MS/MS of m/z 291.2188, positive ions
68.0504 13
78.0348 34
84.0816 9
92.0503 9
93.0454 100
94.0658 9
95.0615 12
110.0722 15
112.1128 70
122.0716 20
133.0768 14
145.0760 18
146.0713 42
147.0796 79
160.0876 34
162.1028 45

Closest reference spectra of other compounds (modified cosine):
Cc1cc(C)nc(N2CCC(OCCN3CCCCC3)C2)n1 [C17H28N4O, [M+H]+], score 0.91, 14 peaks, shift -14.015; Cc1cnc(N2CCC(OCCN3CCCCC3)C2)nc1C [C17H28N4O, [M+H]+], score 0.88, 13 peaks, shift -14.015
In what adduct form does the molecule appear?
[M+H]+
Formulas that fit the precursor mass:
C16H26N4O (+3.0 ppm), C9H23FN10 (+8.3 ppm), C13H30N4OS (-8.6 ppm); 8 CHNOPSFCl formulas within 10 ppm
Anyone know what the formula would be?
C16H26N4O
Assigned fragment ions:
162.1028 C9H12N3+, 146.0713 C8H8N3+, 112.1128 C7H14N+, 93.0454 C5H5N2+, 78.0348 C5H4N+
How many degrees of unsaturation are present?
6
Give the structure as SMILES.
Cc1ccnc(N2CCC(OCCN3CCCCC3)C2)n1
Instrument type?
Bruker timsTOF Pro 2
Which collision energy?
60 eV
